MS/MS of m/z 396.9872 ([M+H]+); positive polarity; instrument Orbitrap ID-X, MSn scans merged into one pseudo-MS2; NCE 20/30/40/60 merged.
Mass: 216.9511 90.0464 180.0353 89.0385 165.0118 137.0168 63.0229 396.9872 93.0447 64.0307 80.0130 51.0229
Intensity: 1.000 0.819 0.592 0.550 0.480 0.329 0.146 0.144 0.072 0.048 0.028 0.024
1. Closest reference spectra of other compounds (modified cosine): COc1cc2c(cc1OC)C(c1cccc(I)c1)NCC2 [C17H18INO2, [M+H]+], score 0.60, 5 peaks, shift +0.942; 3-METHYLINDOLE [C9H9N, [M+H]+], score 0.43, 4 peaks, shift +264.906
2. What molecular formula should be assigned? C15H13IN2OS
3. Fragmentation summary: 216.9511 C7H6I+; 180.0353 C8H8N2OS+; 165.0118 C7H5N2OS+; 90.0464 C7H6+; 89.0385 C7H5+
4. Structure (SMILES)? COc1ccc2nc(SCc3cccc(I)c3)[nH]c2c1
5. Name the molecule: 2-{[(3-IODOPHENYL)METHYL]SULFANYL}-5-METHOXY-1H-1,3-BENZODIAZOLE
